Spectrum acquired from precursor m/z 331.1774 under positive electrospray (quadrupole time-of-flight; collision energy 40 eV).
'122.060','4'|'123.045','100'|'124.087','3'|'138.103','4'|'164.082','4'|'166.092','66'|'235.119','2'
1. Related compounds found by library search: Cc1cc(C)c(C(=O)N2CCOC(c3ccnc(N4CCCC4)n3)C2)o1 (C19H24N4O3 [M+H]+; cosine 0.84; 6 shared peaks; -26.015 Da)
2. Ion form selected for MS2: [M+H]+
3. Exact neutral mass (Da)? 330.1692
4. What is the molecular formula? C17H22N4O3
5. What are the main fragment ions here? 138.103 C7H12N3+, 123.045 C7H7O2+, 122.060 C7H8NO+
6. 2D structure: CN(C)c1nccc(C2CN(C(=O)c3ccc(CC)o3)CCO2)n1
